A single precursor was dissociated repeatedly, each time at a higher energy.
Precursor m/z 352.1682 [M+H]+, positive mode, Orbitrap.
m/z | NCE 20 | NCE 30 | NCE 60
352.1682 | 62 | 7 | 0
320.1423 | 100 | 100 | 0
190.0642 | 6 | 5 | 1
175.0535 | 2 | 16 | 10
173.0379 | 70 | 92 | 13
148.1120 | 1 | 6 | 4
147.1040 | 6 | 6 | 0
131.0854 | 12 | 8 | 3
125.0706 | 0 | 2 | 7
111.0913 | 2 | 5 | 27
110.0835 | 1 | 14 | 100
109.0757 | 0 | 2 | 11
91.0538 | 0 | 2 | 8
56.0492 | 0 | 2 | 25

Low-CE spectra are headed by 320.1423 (C16H22N3O2S+); high-CE spectra are headed by 110.0835 (C6H10N2+).
- Formula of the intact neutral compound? C17H25N3O3S
- SMILES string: CCC(CNS(=O)(=O)c1c(C)nn(C)c1C)(OC)c1ccccc1
- State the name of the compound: N-(2-methoxy-2-phenylbutyl)-1,3,5-trimethyl-1H-pyrazole-4-sulfonamide
